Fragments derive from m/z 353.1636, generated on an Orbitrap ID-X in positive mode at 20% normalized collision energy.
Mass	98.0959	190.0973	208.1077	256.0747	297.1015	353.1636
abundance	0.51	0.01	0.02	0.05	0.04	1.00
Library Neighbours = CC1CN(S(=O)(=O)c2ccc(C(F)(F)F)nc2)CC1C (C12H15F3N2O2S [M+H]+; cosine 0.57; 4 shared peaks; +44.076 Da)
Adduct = [M+H]+
Neutral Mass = 352.1569
Candidate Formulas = C16H24N4O3S (-1.7 ppm), C10H23F3N4O6 (-1.8 ppm), C11H24F4N4O2S (+2.0 ppm), C24H20N2O (-3.5 ppm), C8H23ClF2N8O3 (+3.8 ppm); 25 CHNOPSFCl formulas within 5 ppm
Formula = C16H24N4O3S
Fragments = 297.1015 C12H17N4O3S+, 256.0747 C10H14N3O3S+, 98.0959 C6H12N+
Neutral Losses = C4H8 (butene) to 297.1015
Smiles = CCCCn1nc2ccc(S(=O)(=O)N3CCCCCC3)cn2c1=O
Name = 6-(AZEPANE-1-SULFONYL)-2-BUTYL-2H,3H-[1,2,4]TRIAZOLO[4,3-A]PYRIDIN-3-ONE
